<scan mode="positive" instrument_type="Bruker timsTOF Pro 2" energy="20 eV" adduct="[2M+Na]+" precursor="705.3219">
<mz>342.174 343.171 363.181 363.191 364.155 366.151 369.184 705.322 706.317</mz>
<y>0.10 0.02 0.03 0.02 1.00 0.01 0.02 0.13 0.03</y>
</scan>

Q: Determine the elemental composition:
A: C18H20FN5O
Q: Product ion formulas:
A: 364.155 C18H20FN5NaO+
